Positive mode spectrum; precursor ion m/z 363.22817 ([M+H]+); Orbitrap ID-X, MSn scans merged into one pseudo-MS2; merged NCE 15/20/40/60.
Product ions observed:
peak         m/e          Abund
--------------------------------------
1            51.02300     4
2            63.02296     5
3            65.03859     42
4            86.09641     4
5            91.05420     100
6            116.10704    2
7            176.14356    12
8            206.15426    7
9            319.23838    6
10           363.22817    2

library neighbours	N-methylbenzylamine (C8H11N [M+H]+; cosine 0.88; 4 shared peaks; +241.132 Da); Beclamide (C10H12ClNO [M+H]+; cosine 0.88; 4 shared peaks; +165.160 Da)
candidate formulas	C20H30N2O4 (+0.9 ppm), C18H32F2N2OS (+1.5 ppm), C13H27F5N6 (-2.3 ppm), C14H31N6O3P (+3.8 ppm); 16 CHNOPSFCl formulas within 5 ppm
formula	C20H30N2O4
precursor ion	C20H31N2O4+
diagnostic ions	91.05420 = benzyl/tropylium, 86.09641 = leucine/isoleucine immonium
class	Amino acids, peptides, and analogues
name	Z-Ile-Leu-aldehyde
smiles	CCC(C)C(NC(=O)OCc1ccccc1)C(=O)NC(C=O)CC(C)C
